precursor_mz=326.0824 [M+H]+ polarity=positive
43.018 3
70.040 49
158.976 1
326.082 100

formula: C15H17Cl2N3O
groups: alcohol, benzene ring, aryl chloride
smiles: CC(C)(C)C(O)C(=Cc1ccc(Cl)cc1Cl)n1cncn1
name: Diniconazole
instrument: Orbitrap ID-X
collision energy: 20% (normalized)
